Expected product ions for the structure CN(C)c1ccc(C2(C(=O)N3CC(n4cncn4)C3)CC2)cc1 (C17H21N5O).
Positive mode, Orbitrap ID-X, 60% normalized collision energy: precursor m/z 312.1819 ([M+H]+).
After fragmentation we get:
|Mass|INTENSITY|ion|
|:-:|:-:|:-:|
|145.0885|100|C10H11N+|
|160.1121|99|C11H14N+|
|144.0808|76|C10H10N+|
|132.0807|39|C9H10N+|
|131.0729|33|C9H9N+|
|118.0650|31|C8H8N+|
|130.0651|26|C9H8N+|
|158.0965|23|C11H12N+|
|159.1043|12|C11H13N+|
|91.0541|12|C7H7+|
|117.0573|9||
|117.0698|9|C9H9+|
